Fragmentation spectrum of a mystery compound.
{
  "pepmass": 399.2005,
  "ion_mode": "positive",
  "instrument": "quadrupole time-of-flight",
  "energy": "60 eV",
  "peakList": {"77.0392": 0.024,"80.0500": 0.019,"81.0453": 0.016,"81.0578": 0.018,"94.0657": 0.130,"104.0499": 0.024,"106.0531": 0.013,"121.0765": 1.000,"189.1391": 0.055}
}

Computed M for [M+H]+: 399.2005 - 1.0073 = 398.1932
Mass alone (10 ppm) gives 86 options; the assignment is C19H25F3N4O2, error +0.7 ppm, RDBE 8.
Fragment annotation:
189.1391 C12H17N2+, loss of C7H9F3N2O2
121.0765 C7H9N2+, loss of C12H17F3N2O2
94.0657 C6H8N+, loss of C13H18F3N3O2
Structural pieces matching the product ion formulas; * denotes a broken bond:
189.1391 *C1CCCc2cn(C3CCCC3)nc21
121.0765 *C1CCCc2cn(*)nc21
Best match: N-(2-cyclopentyl-4,5,6,7-tetrahydro-2H-indazol-7-yl)-5-oxo-1-(2,2,2-trifluoroethyl)pyrrolidine-3-carboxamide (C19H25F3N4O2), SMILES O=C(NC1CCCc2cn(C3CCCC3)nc21)C1CC(=O)N(CC(F)(F)F)C1
